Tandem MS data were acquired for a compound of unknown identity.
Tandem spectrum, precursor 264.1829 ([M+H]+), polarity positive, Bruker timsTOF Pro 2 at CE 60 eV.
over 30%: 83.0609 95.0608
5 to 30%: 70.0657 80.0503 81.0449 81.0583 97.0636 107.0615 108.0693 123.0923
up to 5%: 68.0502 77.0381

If [M+H]+ is correct, the neutral compound is 264.1829 - 1.0073 = 263.1756 Da.
Neutral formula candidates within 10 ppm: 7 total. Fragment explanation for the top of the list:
C10H22FN5O2 -0.5 ppm, 41%
C11H26N3O2P -2.4 ppm, 41%
C13H21N5O +3.9 ppm, 100%
C10H25N5OS -9.0 ppm, 39%
Top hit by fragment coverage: C13H21N5O [+3.9 ppm, RDBE 6]
Taking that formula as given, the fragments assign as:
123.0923 C7H11N2+, loss of C6H11N3O
108.0693 C6H8N2+, loss of C7H14N3O
107.0615 C6H7N2+, loss of C7H15N3O
95.0608 C5H7N2+, loss of C8H15N3O
83.0609 C4H7N2+, loss of C9H15N3O
81.0449 C4H5N2+, loss of C9H17N3O
80.0503 C5H6N+, loss of C8H16N4O
70.0657 C4H8N+, loss of C9H14N4O
68.0502 C4H6N+, loss of C9H16N4O
Annotation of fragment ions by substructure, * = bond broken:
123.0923 *C(C)Cn1cc(C)cn1
95.0608 *Cn1cc(C)cn1
83.0609 *n1cc(C)cn1
81.0449 *n1cc(C)cn1
So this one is [1-(4-methyl-1H-pyrazol-1-yl)propan-2-yl][(5-propyl-1,2,4-oxadiazol-3-yl)methyl]amine, C13H21N5O, with SMILES C(CC)c1nc(CNC(C)Cn2cc(C)cn2)no1.
Without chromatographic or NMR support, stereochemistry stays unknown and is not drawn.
